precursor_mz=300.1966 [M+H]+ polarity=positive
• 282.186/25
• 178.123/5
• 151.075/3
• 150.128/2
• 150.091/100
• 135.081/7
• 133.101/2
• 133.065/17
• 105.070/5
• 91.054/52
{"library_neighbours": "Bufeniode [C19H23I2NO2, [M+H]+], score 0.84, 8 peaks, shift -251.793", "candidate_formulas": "C12H25N7S (+0.4 ppm), C11H27ClFN5O (+1.7 ppm), C19H25NO2 (+2.7 ppm), C9H26FN7OS (-3.5 ppm); 9 CHNOPSFCl formulas within 5 ppm", "formula": "C19H25NO2", "precursor_ion": "C19H26NO2+", "neutral_losses": "H2O (water) to 282.186", "diagnostic_ions": "91.054 = benzyl/tropylium", "rdbe": "8", "class": "Benzene and substituted derivatives / Phenylpropanes", "smiles": "CC(CCc1ccccc1)NC(C)C(O)c1ccc(O)cc1", "name": "Lopac-N-153", "instrument": "Orbitrap ID-X", "collision_energy": "30% (normalized)"}
